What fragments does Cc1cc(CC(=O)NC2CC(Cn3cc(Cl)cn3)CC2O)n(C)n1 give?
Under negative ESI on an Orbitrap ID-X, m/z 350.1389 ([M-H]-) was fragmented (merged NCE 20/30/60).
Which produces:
Tall: [41.9981	100.9908	350.1392]
Medium: [240.0544]
Short: [107.0608]
